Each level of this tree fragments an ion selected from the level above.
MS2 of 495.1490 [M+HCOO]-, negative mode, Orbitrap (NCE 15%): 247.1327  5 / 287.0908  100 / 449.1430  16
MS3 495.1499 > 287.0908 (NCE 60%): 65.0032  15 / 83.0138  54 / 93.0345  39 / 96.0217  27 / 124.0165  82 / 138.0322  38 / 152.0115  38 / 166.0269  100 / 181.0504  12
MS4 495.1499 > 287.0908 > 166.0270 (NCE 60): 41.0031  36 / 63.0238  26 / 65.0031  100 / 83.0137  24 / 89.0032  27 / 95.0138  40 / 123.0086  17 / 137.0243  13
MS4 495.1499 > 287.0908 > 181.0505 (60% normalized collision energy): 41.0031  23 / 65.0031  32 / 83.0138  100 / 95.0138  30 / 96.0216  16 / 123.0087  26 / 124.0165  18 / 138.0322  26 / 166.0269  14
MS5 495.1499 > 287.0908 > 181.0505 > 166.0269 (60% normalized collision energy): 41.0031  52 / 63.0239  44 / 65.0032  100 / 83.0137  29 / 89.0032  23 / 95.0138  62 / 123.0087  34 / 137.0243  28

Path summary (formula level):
C23H27O12- -(C7H12O7)-> C16H15O5- -(C8H9O)-> C8H6O4-
C23H27O12- -(C7H12O7)-> C16H15O5- -(C7H6O)-> C9H9O4- -(CH3)-> C8H6O4-
formula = C22H26O10
np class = Shikimates and Phenylpropanoids; Flavonoids; Chalcones
smiles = C1(Oc2cc(O)cc(O)c2C(=O)CCc2ccc(OC)cc2)OC(CO)C(O)C(O)C1O
name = 4-Methoxyphlorizin
reported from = Iryanthera sagotiana
